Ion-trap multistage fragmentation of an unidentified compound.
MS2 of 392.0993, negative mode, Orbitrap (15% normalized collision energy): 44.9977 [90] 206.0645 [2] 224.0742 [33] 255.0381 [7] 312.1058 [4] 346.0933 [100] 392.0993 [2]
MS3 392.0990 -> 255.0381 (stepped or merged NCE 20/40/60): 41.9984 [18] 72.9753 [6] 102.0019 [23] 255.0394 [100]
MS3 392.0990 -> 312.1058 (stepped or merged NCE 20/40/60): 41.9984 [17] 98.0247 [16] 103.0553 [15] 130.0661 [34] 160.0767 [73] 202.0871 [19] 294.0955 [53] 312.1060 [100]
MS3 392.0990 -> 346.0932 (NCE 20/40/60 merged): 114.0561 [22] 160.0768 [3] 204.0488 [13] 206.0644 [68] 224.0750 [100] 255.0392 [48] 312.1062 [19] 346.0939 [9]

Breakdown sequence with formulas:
C19H22NO4S2- -(C8H9O2)-> C11H13NO2S2-
C19H22NO4S2- -(CH2O2)-> C18H20NO2S2-
Which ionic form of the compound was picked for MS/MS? [M+HCOO]-
Molecular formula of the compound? C18H21NO2S2
2D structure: O=C(CSCc1ccccc1)NCC1(O)CCCc2sccc21
Best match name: 2-(benzylsulfanyl)-N-[(4-hydroxy-4,5,6,7-tetrahydro-1-benzothiophen-4-yl)methyl]acetamide
